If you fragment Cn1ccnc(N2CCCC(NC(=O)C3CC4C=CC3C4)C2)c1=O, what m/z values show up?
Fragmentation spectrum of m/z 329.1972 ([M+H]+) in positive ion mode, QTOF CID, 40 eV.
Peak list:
84.0817; 81 <C5H10N+>,
93.0703; 23 <C7H9+>,
138.0669; 180 <C6H8N3O+>,
138.0921; 228 <C8H12NO+>,
151.0876; 22 <C8H11N2O+>,
164.0827; 151 <C8H10N3O+>,
192.1140; 1000 <C10H14N3O+>,
210.1245; 22,
263.1511; 213 <C13H19N4O2+>
Collision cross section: 178.3
